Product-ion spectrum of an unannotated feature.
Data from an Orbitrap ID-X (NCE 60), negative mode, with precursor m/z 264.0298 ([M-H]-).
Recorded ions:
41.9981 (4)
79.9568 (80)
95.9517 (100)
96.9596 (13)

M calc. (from [M-H]-): 264.0298 + 1.0073 = 265.0371 Da
The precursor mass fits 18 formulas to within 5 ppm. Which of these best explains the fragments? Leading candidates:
C7H11N3O6S +0.8 ppm, 100%
C7H8F5NO4 -1.0 ppm, 2%
C15H7NO4 -1.6 ppm, 2%
C5H13F2N3O3S2 +1.6 ppm, 43%
best_formula=C7H11N3O6S ppm_error=+0.8 rdbe=4
Major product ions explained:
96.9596 HO4S-, loss of C7H9N3O2; hydrogen sulfate
95.9517 O4S-, loss of C7H10N3O2
79.9568 O3S-, loss of C7H10N3O3; SO3 radical anion
41.9981 CNO-, loss of C6H10N2O5S; cyanate
Chemical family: Organic acids and derivatives > Carboxylic acids and derivatives > Amino acids, peptides, and analogues
Record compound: Avibactam [C7H11N3O6S] NC(=O)C1CCC2CN1C(=O)N2OS(=O)(=O)O
